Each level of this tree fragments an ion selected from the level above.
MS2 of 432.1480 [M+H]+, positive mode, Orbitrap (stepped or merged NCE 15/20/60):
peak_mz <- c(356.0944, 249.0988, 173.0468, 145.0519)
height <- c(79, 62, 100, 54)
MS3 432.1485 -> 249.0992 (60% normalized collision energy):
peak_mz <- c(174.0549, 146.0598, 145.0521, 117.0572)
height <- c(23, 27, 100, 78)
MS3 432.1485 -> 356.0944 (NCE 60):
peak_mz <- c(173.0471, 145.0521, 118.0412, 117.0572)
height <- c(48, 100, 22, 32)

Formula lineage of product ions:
C22H26NO6S+ -(C9H11O2S)-> C13H15NO4+
C22H26NO6S+ -(C3H8O2)-> C19H18NO4S+
Neutral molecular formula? C22H25NO6S. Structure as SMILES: COCCOC(=O)c1c(C)oc2ccc(NS(=O)(=O)c3c(C)cc(C)cc3C)cc12.
